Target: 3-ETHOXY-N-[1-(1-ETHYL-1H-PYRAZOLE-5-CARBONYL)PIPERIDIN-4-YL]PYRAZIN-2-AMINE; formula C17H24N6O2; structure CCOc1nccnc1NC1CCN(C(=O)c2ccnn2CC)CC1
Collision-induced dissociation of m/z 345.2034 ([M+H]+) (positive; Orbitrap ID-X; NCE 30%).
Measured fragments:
• 123.0549 → 100 C6H7N2O+
• 206.1287 → 67 C11H16N3O+
• 110.0596 → 23 C6H8NO+
• 345.2015 → 16 C17H25N6O2+
• 67.0538 → 5 C5H7+
• 140.0815 → 4 C6H10N3O+
• 109.0757 → 3 C6H9N2+
• 152.0815 → 3 C7H10N3O+
